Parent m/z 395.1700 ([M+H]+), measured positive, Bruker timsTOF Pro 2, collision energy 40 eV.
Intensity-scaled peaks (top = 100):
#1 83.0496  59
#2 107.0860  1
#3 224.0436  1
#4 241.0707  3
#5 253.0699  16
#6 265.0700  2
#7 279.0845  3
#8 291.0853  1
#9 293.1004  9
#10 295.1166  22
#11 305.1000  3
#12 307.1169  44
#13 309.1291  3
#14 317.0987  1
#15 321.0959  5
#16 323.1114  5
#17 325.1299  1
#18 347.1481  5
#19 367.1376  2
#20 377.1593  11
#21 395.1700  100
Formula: C19H21F3N4O2
Smiles: CC1(C)CN(c2cc(C(F)(F)F)nc(-c3cccnc3)n2)CC2(CCOC2)O1
